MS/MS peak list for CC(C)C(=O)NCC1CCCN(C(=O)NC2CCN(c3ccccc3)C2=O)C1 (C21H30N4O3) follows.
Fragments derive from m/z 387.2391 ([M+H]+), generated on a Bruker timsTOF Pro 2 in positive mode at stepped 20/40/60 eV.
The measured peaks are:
major, over 30%: [141.103; 185.166; 387.240]
moderate, 5 to 30%: [98.097; 160.076; 203.082; 211.145]
minor, up to 5%: [96.082]
